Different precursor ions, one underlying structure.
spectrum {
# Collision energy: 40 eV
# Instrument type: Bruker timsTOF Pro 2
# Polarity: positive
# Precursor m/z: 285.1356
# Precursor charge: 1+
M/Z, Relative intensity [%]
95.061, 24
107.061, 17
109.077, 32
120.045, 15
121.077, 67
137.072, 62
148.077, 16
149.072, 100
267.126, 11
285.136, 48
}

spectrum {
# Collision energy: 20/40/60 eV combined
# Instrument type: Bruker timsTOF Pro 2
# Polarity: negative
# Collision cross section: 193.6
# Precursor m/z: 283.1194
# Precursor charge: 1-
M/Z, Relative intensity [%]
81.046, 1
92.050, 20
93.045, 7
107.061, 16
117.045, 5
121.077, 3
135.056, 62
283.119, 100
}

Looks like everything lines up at 284.1283 from 285.1356 as [M+H]+, 284.1267 from 283.1194 as [M-H]- neutral.
Question: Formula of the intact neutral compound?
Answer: C15H16N4O2
Question: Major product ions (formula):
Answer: from the [M+H]+ precursor, 149.072 C8H9N2O+; 137.072 C7H9N2O+; 121.077 C7H9N2+; 109.077 C6H9N2+; 95.061 C5H7N2+
Question: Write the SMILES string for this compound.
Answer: NC(=O)c1ccc(NC(=O)C2CCc3nccn3C2)cc1
Question: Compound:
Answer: N-(4-carbamoylphenyl)-5H,6H,7H,8H-imidazo[1,2-a]pyridine-6-carboxamide
